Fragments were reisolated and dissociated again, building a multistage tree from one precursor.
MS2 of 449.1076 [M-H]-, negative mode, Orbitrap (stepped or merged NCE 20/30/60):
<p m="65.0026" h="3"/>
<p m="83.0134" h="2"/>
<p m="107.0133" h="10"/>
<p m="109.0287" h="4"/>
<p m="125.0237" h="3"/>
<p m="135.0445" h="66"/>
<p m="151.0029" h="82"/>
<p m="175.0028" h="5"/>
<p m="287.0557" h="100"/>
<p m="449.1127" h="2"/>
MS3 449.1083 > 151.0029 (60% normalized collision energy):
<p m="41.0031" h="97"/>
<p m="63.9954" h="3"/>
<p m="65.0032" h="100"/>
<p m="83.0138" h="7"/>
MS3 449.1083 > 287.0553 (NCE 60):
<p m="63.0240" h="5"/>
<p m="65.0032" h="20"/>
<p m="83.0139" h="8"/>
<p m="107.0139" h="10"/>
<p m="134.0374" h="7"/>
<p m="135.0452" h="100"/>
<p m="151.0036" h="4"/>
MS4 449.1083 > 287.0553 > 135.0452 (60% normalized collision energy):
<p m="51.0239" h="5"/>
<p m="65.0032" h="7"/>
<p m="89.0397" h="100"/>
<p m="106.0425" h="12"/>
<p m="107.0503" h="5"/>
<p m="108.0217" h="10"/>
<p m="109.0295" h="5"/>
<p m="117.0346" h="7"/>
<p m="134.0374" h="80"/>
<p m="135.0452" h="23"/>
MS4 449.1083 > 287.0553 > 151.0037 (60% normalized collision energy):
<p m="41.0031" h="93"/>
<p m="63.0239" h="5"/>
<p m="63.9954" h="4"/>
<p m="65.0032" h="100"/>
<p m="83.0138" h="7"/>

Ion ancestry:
C21H21O11- -(C14H18O7)-> C7H3O4-
C21H21O11- -(C6H10O5)-> C15H11O6- -(C7H4O4)-> C8H7O2-
C21H21O11- -(C6H10O5)-> C15H11O6- -(C8H8O2)-> C7H3O4-
{"formula": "C21H22O11", "smiles": "O=C1CC(c2ccc(O)c(O)c2)Oc2cc(OC3OC(CO)C(O)C(O)C3O)cc(O)c21", "name": "Eriodictyol-7-O-glucoside", "reported_from": "Viscum coloratum, Viscum articulatum, Mentha x piperita, among others"}
